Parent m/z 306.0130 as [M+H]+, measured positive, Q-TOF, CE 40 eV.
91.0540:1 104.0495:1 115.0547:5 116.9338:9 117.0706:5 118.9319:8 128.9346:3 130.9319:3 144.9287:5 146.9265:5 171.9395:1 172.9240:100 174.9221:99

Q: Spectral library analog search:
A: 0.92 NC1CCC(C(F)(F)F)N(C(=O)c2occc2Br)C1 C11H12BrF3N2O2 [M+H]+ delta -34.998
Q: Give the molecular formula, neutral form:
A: C14H12BrNO2
Q: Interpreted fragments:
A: 172.9240 C5H2BrO2+, 117.0706 C9H9+, 116.9338 C3H2Br+
Q: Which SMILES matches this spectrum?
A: c1(C(=O)NC2(c3ccccc3)CC2)occc1Br
Q: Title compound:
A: 3-bromo-N-(1-phenylcyclopropyl)furan-2-carboxamide
